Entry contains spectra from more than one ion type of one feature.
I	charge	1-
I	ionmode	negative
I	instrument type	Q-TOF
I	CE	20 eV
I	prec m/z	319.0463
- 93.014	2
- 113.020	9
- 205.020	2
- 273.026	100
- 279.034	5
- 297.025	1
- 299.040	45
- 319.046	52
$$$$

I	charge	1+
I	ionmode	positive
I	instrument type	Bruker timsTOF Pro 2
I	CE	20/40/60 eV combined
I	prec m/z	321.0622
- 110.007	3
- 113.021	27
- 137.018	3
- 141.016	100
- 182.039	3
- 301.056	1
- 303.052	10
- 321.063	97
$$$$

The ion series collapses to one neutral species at 320.0536 from 319.0463 as [M-H]-, 320.0549 from 321.0622 as [M+H]+.
- Proposed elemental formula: C14H10F2N4OS
- Which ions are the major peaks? from the [M+H]+ precursor, 303.052 C14H9F2N4S+; 113.021 C6H3F2+
- 2D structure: Cn1nc(-c2cccs2)nc1NC(=O)c1ccc(F)cc1F
- What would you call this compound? 2,4-difluoro-N-[1-methyl-3-(thiophen-2-yl)-1H-1,2,4-triazol-5-yl]benzamide
